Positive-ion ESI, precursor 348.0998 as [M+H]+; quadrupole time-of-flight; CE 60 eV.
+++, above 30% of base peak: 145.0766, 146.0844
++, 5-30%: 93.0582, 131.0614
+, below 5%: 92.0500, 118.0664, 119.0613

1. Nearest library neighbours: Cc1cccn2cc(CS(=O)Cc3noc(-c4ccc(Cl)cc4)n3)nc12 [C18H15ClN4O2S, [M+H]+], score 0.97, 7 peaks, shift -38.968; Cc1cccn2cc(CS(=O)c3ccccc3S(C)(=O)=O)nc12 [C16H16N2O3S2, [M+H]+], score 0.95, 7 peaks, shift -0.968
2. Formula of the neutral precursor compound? C14H16F3N3O2S
3. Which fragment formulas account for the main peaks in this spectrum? 146.0844 C9H10N2+, 145.0766 C9H9N2+, 118.0664 C5H9FNO+
4. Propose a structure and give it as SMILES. c1c(CS(=O)C(C)C(=O)NCC(F)(F)F)nc2cccc(C)n12
